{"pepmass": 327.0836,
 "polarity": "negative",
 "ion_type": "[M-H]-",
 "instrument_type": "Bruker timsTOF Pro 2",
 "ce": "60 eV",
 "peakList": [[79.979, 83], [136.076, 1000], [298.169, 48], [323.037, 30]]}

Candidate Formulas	C14H20N2O3S2 (-2.0 ppm), C11H21O9P (-4.4 ppm), C7H9F5N10 (-7.0 ppm), C17H11F3N4 (-8.2 ppm); 74 CHNOPSFCl formulas within 10 ppm
Formula	C14H20N2O3S2
Name	[1-(4,5,6,7-tetrahydro-1-benzothiophene-3-carbonyl)pyrrolidin-3-yl]methanesulfonamide
Smiles	C1(CS(N)(=O)=O)CCN(C(=O)c2csc3c2CCCC3)C1
